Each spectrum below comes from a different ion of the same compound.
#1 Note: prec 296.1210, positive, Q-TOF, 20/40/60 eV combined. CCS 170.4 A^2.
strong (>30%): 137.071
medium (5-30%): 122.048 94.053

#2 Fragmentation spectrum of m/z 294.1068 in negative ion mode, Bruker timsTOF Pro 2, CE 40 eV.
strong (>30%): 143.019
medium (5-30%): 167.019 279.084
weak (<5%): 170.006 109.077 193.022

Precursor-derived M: 295.1137 from 296.1210 as [M+H]+, 295.1141 from 294.1068 as [M-H]-.
{"formula": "C14H15F2N3O2", "fragments": "from the [M+H]+ precursor, 137.071 C7H9N2O+; 122.048 C6H6N2O+; 94.053 C5H6N2+", "smiles": "COc1c(F)cc(NC(=O)c2cc(C(C)C)[nH]n2)cc1F", "name": "N-(3,5-difluoro-4-methoxyphenyl)-5-(propan-2-yl)-1H-pyrazole-3-carboxamide"}
